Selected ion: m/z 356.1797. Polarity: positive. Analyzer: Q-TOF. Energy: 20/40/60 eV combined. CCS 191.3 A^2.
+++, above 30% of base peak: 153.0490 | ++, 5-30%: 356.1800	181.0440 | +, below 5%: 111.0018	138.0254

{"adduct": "[M+H]+", "neutral_mass": "355.1718", "precursor_ion": "C20H26N3OS+", "fragments": "181.0440 C8H9N2OS+; 153.0490 C7H9N2S+; 111.0018 C4H3N2S+", "formula": "C20H25N3OS", "rdbe": "10", "groups": "amide; benzene ring; pyrrolidine; thiazole", "smiles": "O=C(NC1CCC(c2ccccc2)CC1)C1CCCN1c1nccs1"}
